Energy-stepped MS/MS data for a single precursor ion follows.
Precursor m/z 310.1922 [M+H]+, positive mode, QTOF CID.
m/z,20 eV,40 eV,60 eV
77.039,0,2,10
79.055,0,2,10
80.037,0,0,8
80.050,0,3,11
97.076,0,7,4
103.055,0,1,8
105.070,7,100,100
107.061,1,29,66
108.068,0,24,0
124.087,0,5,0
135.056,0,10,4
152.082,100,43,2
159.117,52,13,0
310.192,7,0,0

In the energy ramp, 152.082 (C7H10N3O+) starts as the base peak and 105.070 (C8H9+) ends as it.
Give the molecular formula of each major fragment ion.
159.117 C12H15+, 152.082 C7H10N3O+, 108.068 C6H8N2+, 107.061 C6H7N2+, 105.070 C8H9+, 80.050 C5H6N+, 79.055 C6H7+
What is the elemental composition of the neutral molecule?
C19H23N3O
What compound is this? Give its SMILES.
Cc1cccc(C2(NC(=O)C(C)c3cncnc3)CCCC2)c1
Known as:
N-[1-(3-methylphenyl)cyclopentyl]-2-(pyrimidin-5-yl)propanamide
